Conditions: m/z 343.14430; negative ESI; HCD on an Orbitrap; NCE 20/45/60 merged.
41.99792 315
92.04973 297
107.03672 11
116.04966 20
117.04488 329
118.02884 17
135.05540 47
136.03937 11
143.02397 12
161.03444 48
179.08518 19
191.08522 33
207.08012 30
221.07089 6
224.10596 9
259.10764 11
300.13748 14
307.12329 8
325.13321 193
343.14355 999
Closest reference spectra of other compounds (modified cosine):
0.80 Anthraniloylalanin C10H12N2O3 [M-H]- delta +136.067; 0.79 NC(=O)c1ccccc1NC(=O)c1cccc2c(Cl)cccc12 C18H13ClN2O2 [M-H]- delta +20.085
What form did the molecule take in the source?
[M-H]-
Top-ranked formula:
C22H20N2O2
Key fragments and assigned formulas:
117.04488 C7H5N2-, 92.04973 C6H6N-, 41.99792 CNO-
What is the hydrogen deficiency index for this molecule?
14
Detected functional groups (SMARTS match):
amide, benzene ring
SMILES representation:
NC(=O)c1ccccc1NC(=O)c1ccccc1CCc1ccccc1
